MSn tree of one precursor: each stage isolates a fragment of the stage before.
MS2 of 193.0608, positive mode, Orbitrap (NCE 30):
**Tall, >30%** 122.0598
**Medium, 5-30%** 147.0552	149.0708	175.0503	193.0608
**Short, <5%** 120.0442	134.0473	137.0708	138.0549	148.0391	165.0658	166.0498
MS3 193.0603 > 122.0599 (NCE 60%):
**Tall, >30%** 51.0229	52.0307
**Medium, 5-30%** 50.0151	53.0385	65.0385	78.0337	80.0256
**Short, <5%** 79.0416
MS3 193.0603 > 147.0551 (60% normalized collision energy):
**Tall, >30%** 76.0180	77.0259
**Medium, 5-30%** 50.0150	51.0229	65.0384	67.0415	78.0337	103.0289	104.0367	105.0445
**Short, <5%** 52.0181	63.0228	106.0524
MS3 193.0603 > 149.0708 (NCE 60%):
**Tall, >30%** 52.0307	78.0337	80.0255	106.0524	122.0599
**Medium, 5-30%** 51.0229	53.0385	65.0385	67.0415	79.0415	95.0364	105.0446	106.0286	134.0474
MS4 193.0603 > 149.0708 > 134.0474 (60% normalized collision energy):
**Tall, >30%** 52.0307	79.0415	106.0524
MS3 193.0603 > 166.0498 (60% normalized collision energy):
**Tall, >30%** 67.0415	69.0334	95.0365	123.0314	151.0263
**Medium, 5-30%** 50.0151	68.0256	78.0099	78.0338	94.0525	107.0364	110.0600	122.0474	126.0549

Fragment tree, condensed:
C9H9N2O3+ -(CH2O2)-> C8H7N2O+
C9H9N2O3+ -(CO2)-> C8H9N2O+ -(CH3)-> C7H6N2O+
C9H9N2O3+ -(CHN)-> C8H8NO3+
Adduct	[M+H]+
Formula	C9H8N2O3
Smiles	COc1ccc2c(C(=O)O)cnn2c1
